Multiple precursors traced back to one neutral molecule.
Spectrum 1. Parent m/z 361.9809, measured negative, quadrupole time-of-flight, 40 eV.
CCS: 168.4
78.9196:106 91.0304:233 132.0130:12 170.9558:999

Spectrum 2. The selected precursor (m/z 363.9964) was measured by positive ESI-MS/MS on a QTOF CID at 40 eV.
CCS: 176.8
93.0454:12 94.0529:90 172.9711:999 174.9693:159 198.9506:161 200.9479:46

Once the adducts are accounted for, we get 362.9882 from 361.9809 as [M-H]-, 362.9891 from 363.9964 as [M+H]+.
- From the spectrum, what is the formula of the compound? C11H14BrN3O4S
- Assign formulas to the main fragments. from the [M+H]+ precursor, 198.9506 C6H4BrN2O+; 172.9711 C5H6BrN2+; 94.0529 C5H6N2+
- Propose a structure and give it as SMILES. COC1CS(=O)(=O)CC1NC(=O)Nc1ccncc1Br
